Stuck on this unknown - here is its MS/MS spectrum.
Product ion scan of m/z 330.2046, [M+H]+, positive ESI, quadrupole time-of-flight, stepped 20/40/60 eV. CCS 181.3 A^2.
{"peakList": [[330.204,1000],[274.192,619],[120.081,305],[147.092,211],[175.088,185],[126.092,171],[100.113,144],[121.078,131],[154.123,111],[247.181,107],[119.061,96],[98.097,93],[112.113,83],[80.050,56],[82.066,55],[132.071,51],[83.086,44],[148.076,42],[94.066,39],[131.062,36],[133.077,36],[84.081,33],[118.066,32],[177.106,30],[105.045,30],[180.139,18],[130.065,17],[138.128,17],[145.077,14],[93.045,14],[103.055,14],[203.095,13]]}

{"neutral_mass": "329.1964", "precursor_ion": "C16H24N7O+", "fragments": "147.092 C9H11N2+, 126.092 C7H12NO+, 121.078 C7H9N2+, 120.081 C8H10N+, 100.113 C6H14N+", "formula": "C16H23N7O", "rdbe": "9", "groups": "amide, piperidine", "smiles": "C1CCCCN(C(=O)C2CCCN(c3ccc4nnnn4n3)C2)C1", "name": "1-(1-{[1,2,3,4]tetrazolo[1,5-b]pyridazin-6-yl}piperidine-3-carbonyl)azepane"}
